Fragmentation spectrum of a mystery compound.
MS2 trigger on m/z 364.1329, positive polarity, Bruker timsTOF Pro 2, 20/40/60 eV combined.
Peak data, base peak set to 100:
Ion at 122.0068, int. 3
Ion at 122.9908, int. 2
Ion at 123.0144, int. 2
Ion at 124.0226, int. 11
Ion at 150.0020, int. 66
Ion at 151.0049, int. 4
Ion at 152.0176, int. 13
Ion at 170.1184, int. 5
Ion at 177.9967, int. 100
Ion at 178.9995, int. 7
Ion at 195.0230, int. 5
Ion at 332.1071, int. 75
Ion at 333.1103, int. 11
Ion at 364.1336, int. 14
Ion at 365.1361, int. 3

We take [M+H]+, so the intact neutral weighs 364.1329 - 1.0073 = 363.1256 Da.
Of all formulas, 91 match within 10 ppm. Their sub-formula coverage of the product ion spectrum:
C17H21N3O4S +1.0 ppm, 96%
C11H22N7O3PS +3.8 ppm, 96%
C14H19F2N3O6 +3.9 ppm, 91%
Fragment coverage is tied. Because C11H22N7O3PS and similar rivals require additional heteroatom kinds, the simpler C17H21N3O4S is chosen (+1.0 ppm; RDBE 9).
Working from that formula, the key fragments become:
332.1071 C16H18N3O3S+, loss of methanol (CH4O)
177.9967 C8H4NO2S+, loss of C9H18N2O2
152.0176 C7H6NOS+, loss of C10H16N2O3
150.0020 C7H4NOS+, loss of C10H18N2O3
124.0226 C6H6NS+, loss of C11H16N2O4
Candidate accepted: COC(=O)N1CCC(C(C)NC(=O)c2cnc(-c3ccco3)s2)CC1, C17H21N3O4S.
